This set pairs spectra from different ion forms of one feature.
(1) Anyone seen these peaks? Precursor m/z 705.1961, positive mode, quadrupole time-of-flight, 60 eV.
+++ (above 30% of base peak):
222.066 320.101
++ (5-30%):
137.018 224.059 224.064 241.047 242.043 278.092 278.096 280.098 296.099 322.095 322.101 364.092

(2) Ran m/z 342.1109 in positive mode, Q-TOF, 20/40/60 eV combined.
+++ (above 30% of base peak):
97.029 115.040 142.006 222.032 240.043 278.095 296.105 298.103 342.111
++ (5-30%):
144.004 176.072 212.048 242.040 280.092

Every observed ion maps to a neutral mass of 341.1034 from 705.1961 as [2M+Na]+; 341.1036 from 342.1109 as [M+H]+.
1. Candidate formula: C16H20ClNO5
2. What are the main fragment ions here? from the [M+H]+ precursor, 296.105 C15H19ClNO3+, 278.095 C15H17ClNO2+, 240.043 C11H11ClNO3+, 142.006 C6H5ClNO+, 97.029 C5H5O2+
3. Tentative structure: CC(C)COc1ccc(NC(=O)C2(C(=O)O)CCCO2)cc1Cl
